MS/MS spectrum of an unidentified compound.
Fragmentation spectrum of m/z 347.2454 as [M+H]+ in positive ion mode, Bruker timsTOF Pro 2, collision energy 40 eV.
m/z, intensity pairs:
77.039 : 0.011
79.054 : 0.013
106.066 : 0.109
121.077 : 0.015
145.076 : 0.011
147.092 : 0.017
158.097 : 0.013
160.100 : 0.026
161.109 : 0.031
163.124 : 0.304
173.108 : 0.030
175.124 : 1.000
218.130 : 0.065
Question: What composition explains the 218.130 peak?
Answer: C12H16N3O+
Question: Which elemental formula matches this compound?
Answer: C19H30N4O2
Question: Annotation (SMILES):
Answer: COCC1(CNC(=O)NCc2ccc(C)nc2N2CCCC2)CCC1
